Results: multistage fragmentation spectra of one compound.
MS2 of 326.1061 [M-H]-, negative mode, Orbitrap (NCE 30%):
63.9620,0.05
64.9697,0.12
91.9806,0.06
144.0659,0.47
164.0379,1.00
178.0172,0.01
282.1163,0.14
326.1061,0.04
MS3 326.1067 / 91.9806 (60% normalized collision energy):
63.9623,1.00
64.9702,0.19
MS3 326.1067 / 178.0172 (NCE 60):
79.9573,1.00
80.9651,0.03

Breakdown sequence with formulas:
C15H20NO5S-, minus C14H18O3 gives CH2NO2S-
C15H20NO5S-, minus C10H12O gives C5H8NO4S-
Question: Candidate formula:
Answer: C15H21NO5S
Question: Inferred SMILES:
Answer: COC1(C(=O)O)CCN(S(=O)(=O)Cc2c(C)cccc2C)C1
